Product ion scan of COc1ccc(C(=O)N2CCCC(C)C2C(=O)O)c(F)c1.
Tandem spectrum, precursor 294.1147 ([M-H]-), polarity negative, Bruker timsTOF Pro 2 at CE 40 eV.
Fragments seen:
105.035 = 3 [C7H5O-], 125.040 = 2 [C7H6FO-], 172.041 = 11 [C10H6NO2-], 198.056 = 3, 199.064 = 3 [C12H9NO2-], 200.072 = 100 [C12H10NO2-], 214.087 = 6 [C13H12NO2-], 216.102 = 3 [C13H14NO2-], 218.063 = 4 [C12H9FNO2-]
Ion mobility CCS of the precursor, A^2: 170.2
